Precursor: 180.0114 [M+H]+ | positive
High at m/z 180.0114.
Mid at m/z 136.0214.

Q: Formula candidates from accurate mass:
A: C8H5NO2S (+0.1 ppm)
Q: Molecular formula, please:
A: C8H5NO2S
Q: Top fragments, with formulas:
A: 136.0214 C7H6NS+
Q: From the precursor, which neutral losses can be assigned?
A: CO2 (carbon dioxide) to 136.0214
Q: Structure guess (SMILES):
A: O=C(O)c1cc2cccnc2s1
Q: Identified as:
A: thieno[2,3-b]pyridine-2-carboxylic acid
Q: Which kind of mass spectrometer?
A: Orbitrap ID-X
Q: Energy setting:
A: 20% (normalized)
